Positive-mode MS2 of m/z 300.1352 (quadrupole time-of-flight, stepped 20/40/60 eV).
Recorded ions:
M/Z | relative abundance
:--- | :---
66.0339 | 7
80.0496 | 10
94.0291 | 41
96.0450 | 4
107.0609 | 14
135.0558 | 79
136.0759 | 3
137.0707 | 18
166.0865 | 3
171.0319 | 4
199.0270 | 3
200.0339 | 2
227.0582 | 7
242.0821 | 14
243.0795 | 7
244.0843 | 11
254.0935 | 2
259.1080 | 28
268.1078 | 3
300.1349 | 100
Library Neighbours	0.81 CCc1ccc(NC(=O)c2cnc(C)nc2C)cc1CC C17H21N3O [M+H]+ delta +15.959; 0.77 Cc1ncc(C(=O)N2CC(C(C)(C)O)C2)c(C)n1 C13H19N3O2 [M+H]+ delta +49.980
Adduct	[M+H]+
Candidate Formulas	C11H20F3N3OS (0.0 ppm), C16H17N3O3 (+3.1 ppm), C10H18N7O2P (+6.6 ppm), C11H17F4N3O2 (+7.5 ppm), C13H21N3O3S (-8.2 ppm); 31 CHNOPSFCl formulas within 10 ppm
Formula	C16H17N3O3
Groups	amide, methoxy, benzene ring, pyrimidine
Smiles	O1CCN(C(=O)c2cnc(C)nc2C)c2cc(OC)ccc21
